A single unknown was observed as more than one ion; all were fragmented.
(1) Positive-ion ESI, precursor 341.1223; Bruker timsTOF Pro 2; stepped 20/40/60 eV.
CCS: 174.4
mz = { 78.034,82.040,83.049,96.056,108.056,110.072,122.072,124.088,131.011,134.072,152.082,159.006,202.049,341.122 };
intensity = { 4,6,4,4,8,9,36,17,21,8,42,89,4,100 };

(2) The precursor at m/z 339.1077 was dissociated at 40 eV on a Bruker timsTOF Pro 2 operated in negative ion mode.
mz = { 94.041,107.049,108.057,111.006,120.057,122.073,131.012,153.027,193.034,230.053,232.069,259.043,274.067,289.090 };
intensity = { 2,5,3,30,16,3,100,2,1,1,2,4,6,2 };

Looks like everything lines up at 340.1150 from 341.1223 as [M+H]+, 340.1150 from 339.1077 as [M-H]- neutral.
Q: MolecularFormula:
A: C15H15F3N4O2
Q: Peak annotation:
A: from the [M+H]+ precursor, 159.006 C7H2F3O+, 131.011 C6H2F3+, 96.056 C4H6N3+, 83.049 C5H7O+, 82.040 C3H4N3+
Q: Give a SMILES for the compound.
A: C1COC(CN(C)C(=O)c2cc(F)c(F)cc2F)C1c1ncn[nH]1
